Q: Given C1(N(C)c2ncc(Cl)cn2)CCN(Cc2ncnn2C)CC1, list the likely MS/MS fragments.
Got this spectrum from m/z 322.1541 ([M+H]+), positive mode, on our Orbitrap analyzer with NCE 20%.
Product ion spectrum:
tall (over 30%): m/z 96.081; 179.129; 196.064; 239.106; 322.153
short (up to 5%): m/z 153.139
